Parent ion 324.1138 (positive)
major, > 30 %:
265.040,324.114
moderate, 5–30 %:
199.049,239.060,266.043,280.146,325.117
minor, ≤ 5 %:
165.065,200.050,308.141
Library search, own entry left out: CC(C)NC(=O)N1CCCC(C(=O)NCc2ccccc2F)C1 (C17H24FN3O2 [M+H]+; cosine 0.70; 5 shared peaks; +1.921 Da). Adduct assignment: [M+Na]+. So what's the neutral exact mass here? 301.1238. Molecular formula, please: C13H17F2N3O3. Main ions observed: 265.040 C10H8F2N2NaO3+; 239.060 C9H10F2N2NaO2+. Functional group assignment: amide; imide; aniline nitrogen; urea; benzene ring. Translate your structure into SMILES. N(C(=O)NC(=O)CNc1ccccc1OC(F)F)C(C)C. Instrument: Bruker timsTOF Pro 2. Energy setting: 20 eV. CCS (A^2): 175.8.
